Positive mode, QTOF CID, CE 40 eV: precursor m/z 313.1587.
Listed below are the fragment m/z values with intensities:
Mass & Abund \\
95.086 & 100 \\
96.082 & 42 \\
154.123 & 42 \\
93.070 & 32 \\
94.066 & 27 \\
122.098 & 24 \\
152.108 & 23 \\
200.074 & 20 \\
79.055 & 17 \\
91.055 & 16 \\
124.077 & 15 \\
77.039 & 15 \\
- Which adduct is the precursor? [M+H]+
- Give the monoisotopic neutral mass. 312.1508
- Possible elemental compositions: C15H21F5O (+0.5 ppm), C15H24N2O3S (+2.1 ppm), C16H17FN6 (+5.0 ppm); 35 CHNOPSFCl formulas within 10 ppm
- Empirical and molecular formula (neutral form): C15H24N2O3S
- Can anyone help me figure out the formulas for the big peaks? 154.123 C9H16NO+, 96.082 C6H10N+, 95.086 C7H11+
- Structure, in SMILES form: CC(C)(CC#N)CS(=O)(=O)N1CC2(CCC2)C2COCC21
